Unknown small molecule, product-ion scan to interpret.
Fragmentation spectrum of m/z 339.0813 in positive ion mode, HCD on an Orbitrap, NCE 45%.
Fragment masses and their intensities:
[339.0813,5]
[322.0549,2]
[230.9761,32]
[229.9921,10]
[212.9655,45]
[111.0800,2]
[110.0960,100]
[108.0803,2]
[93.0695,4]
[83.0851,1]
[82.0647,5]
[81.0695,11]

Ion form [M+H]+; neutral M computed as 339.0813 - 1.0073 = 338.0740.
The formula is C14H19BrN4O (-0.6 ppm, RDBE 7).
Given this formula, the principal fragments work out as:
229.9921 C7H9BrN3O+, loss of C7H11N
212.9655 C7H6BrN2O+, loss of C7H14N2
110.0960 C7H12N+, loss of C7H8BrN3O
82.0647 C5H8N+, loss of C9H12BrN3O
81.0695 C6H9+, loss of C8H11BrN4O
Which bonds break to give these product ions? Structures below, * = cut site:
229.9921 *NC(=O)c1nn2c(c1Br)CCC2
212.9655 *C(=O)c1nn2c(c1Br)CCC2
110.0960 *C12CCCC1NCC2
Result: 3-bromo-N-{octahydrocyclopenta[b]pyrrol-3a-yl}-4H,5H,6H-pyrrolo[1,2-b]pyrazole-2-carboxamide | C14H19BrN4O | O=C(NC12CCCC1NCC2)c1nn2c(c1Br)CCC2
